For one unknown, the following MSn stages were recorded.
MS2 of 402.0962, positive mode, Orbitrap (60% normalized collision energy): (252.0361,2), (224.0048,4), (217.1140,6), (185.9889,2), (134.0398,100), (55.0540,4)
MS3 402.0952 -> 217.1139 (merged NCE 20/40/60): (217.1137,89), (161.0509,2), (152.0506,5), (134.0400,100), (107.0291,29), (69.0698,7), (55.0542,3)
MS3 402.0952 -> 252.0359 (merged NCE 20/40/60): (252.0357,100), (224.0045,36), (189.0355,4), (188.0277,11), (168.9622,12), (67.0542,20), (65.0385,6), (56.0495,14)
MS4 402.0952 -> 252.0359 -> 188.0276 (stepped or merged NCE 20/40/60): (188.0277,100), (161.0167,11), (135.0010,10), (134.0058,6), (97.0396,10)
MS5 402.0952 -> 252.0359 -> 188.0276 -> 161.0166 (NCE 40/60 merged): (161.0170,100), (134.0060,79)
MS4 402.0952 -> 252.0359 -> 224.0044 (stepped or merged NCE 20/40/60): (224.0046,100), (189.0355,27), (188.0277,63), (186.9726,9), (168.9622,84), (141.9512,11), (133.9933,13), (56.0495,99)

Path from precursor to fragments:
C19H18ClFN5S+ -(C6H4ClN3S)-> C13H14FN2+
C19H18ClFN5S+ -(C8H7FN2)-> C11H11ClN3S+ -(C2H5Cl)-> C9H6N3S+ -(CHN)-> C8H5N2S+
C19H18ClFN5S+ -(C8H7FN2)-> C11H11ClN3S+ -(C2H4)-> C9H7ClN3S+
Which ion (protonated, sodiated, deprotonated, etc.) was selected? [M+H]+
State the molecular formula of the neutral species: C19H17ClFN5S
Class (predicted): Benzylpiperidines
Which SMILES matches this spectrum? N#Cc1cc(CN2CCC(Nc3ncnc4sc(Cl)cc34)CC2)ccc1F
